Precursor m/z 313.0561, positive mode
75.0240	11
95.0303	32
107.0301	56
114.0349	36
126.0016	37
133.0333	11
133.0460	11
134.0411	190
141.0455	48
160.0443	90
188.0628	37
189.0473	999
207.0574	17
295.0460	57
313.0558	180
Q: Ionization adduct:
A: [M+H]+
Q: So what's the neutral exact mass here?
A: 312.0481
Q: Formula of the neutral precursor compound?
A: C15H9FN4OS
Q: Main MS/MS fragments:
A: 295.0460 C15H8FN4S+; 188.0628 C10H7FN3+; 160.0443 C9H5FN2+; 126.0016 C5H4NOS+; 95.0303 C6H4F+
Q: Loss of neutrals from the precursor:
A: H2O (water) to 295.0460
Q: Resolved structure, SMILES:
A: c1(C#N)ccsc1NC(=O)c1ccn(-c2ccccc2F)n1
Q: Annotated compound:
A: N-(3-cyanothiophen-2-yl)-1-(2-fluorophenyl)-1H-pyrazole-3-carboxamide
Q: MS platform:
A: Bruker timsTOF Pro 2
Q: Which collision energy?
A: stepped 20/40/60 eV
Q: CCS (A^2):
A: 171.7
